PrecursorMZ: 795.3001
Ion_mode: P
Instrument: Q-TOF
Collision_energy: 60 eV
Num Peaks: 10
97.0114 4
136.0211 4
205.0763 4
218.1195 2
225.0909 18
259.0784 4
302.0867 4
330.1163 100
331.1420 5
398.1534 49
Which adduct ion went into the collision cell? [2M+H]+. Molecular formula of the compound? C21H23N3O3S. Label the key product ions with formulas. 398.1534 C21H24N3O3S+; 330.1163 C18H20NO3S+; 97.0114 C5H5S+. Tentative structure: COc1cc2c(cc1OC)C(c1cccs1)N(C(=O)CCn1ccnc1)CC2.
